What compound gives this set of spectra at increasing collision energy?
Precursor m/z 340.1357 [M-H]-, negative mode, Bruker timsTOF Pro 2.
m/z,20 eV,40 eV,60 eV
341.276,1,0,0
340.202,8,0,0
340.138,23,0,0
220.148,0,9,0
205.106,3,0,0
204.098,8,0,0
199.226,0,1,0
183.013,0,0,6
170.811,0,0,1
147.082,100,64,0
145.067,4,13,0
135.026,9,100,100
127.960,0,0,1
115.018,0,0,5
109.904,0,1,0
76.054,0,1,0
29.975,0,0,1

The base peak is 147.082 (C10H11O-) when the collision energy is low and 135.026 (C8H4FO-) when it is high.
Molecular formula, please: C20H20FNO3. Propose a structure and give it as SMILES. Cc1ccc(CC(CO)CNC(=O)c2cc3cccc(F)c3o2)cc1.
